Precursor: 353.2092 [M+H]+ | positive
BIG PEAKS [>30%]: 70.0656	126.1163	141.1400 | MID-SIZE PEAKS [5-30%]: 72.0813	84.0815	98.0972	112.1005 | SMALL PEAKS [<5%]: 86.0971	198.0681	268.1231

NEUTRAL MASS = 352.2012
CANDIDATE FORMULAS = C16H33FN2OS2 (+0.3 ppm), C19H24N6O (+2.2 ppm), C18H34ClFOS (+4.6 ppm); 20 CHNOPSFCl formulas within 5 ppm
FORMULA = C19H24N6O
PRECURSOR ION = C19H25N6O+
GROUPS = tertiary amine; benzene ring; piperazine; pyrazole; pyrimidine
SMILES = CCN1CCN(Cc2nc3c(cnn3-c3ccccc3)c(=O)[nH]2)CC1C
INSTRUMENT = Orbitrap ID-X
COLLISION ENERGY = NCE 45
